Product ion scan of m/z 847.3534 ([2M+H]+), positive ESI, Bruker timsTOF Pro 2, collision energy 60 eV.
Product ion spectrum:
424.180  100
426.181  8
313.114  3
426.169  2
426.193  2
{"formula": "C22H25N5O2S"}
